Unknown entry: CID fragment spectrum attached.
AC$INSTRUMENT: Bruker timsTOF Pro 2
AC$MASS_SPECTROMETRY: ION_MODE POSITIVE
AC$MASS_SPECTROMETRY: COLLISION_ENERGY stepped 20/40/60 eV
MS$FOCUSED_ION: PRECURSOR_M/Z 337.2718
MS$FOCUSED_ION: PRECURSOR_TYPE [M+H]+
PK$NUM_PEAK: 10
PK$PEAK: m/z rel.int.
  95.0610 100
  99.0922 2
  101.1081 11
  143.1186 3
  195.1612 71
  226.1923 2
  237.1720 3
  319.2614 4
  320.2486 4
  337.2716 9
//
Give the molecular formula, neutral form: C17H32N6O. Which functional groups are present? primary amine; tertiary amine; urea; pyrazole. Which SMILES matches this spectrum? CC(C)CC(CN)NC(=O)N1CCCN(Cc2cnn(C)c2)CC1.
